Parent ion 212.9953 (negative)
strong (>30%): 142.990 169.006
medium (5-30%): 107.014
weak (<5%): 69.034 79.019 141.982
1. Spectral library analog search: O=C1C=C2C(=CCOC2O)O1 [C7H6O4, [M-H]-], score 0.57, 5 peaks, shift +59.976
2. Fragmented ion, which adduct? [M-H]-
3. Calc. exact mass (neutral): 214.0033
4. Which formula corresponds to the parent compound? C9H7ClO4
5. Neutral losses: CO2 (carbon dioxide) to 169.006
6. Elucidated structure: O=C(O)c1ccc(Cl)c2c1OCCO2
7. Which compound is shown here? 8-chloro-2,3-dihydro-1,4-benzodioxine-5-carboxylic acid
8. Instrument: Orbitrap ID-X, MSn scans merged into one pseudo-MS2
9. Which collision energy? NCE 15/20/40/60 merged
